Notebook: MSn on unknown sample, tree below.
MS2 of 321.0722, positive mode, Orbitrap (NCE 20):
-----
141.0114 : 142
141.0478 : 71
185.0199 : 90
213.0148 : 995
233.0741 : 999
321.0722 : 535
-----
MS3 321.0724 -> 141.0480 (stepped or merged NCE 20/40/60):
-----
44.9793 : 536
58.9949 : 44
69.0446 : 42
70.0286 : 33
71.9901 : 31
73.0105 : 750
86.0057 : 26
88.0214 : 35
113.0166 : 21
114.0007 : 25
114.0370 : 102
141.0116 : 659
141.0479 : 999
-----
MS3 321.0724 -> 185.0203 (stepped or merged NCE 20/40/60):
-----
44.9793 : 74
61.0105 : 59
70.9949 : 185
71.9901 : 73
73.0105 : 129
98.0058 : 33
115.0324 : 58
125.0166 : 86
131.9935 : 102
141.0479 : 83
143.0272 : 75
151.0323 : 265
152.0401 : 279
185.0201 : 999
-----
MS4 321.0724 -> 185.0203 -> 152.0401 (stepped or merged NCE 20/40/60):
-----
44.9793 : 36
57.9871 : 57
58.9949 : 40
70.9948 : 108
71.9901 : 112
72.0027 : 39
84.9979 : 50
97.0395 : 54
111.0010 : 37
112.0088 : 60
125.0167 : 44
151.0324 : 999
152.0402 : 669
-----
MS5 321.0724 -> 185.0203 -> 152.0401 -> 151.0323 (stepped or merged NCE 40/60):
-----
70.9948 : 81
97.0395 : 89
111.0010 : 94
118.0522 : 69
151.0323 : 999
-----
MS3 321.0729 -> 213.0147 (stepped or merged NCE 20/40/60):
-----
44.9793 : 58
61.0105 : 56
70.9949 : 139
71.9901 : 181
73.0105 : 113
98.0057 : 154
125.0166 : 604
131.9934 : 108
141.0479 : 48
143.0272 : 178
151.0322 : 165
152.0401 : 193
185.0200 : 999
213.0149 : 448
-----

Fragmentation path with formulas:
C15H17N2O2S2+ -(C9H8O2S)-> C6H9N2S+
C15H17N2O2S2+ -(C8H8O2)-> C7H9N2S2+ -(HS)-> C7H8N2S+ -(H)-> C7H7N2S+
C15H17N2O2S2+ -(C7H8O)-> C8H9N2OS2+
adduct	[M+H]+
formula	C15H16N2O2S2
smiles	COc1ccccc1C1SC(C)C(=O)N1c1ncc(C)s1
